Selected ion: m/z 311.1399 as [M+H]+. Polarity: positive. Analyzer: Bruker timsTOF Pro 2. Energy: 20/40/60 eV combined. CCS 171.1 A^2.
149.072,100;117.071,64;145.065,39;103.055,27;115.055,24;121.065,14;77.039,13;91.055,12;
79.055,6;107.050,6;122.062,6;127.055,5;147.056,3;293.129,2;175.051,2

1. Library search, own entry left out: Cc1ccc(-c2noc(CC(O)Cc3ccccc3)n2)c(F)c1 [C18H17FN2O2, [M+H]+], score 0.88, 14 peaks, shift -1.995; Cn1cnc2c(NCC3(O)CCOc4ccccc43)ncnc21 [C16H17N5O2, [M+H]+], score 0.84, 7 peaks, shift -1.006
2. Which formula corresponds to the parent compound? C18H18N2O3
3. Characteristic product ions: 91.055 = benzyl/tropylium; 77.039 = phenyl
4. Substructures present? phenol, alcohol, benzene ring
5. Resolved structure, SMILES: Cc1cc(-c2noc(CC(O)Cc3ccccc3)n2)ccc1O
